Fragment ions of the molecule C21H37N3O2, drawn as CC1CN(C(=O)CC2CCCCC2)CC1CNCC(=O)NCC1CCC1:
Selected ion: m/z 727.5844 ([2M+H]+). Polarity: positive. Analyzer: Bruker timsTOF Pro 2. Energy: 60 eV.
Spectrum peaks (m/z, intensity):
intense (>30%): 208.1702 [C13H22NO+]; 240.2080 [C13H26N3O+]; 364.2957 [C21H38N3O2+]
moderate (5-30%): 127.1230 [C7H15N2+]; 251.2116 [C15H27N2O+]; 279.2077 [C16H27N2O2+]
faint (<5%): 84.0808 [C5H10N+]; 96.0803 [C6H10N+]; 98.0969 [C6H12N+]; 346.2858 [C21H36N3O+]
CCS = 284.7
